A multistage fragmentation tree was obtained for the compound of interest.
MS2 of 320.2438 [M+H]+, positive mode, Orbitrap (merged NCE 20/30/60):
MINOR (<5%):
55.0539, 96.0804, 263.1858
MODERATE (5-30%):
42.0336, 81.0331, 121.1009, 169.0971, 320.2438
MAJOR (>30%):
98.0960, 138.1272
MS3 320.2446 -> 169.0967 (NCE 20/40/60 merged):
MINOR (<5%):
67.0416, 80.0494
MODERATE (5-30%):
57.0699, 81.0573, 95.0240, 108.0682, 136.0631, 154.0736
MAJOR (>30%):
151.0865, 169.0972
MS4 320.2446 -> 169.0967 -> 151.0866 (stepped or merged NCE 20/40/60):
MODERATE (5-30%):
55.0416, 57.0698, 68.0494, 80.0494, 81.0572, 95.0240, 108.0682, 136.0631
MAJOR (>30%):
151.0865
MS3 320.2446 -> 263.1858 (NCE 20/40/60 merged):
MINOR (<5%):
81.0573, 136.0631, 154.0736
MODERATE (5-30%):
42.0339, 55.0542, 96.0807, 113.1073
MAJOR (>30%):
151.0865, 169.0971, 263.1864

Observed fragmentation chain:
C17H30N5O+ -(C3H7N)-> C14H23N4O+
- Best-fit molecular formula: C17H29N5O
- Annotated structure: c1c(C(=O)NN=C2CC(C)(C)NC(C)(C)C2)n[nH]c1C(C)(C)C
